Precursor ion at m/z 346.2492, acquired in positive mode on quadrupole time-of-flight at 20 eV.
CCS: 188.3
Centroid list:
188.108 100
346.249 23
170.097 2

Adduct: [M+H]+
Neutral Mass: 345.2416
Candidate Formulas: C20H31N3O2 (+0.9 ppm), C10H29F2N9O2 (+2.0 ppm), C13H28FN9O (+5.3 ppm), C17H35N3O2S (-8.9 ppm), C15H29F2N7 (-9.6 ppm); 13 CHNOPSFCl formulas within 10 ppm
Formula: C20H31N3O2
Fragments: 188.108 C12H14NO+
Groups: amide; methoxy; tertiary amine; aniline nitrogen; benzene ring; piperazine; pyrrolidine
Smiles: COCCN1CCN(C(=O)c2cc(C)ccc2N2CCCC2)CC1C
Name: 1-(2-methoxyethyl)-2-methyl-4-[5-methyl-2-(pyrrolidin-1-yl)benzoyl]piperazine
